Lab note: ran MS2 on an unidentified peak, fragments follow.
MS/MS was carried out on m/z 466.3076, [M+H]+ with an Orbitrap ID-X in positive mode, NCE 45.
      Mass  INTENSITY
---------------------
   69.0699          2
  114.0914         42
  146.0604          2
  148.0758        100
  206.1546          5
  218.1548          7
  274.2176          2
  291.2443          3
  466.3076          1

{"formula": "C28H39N3O3", "class": "Piperidines / Phenylpiperidines", "smiles": "CC(C)C(CN1CCC(C)(c2cccc(O)c2)C(C)C1)NC(=O)C1Cc2ccc(O)cc2CN1", "name": "JDTic"}
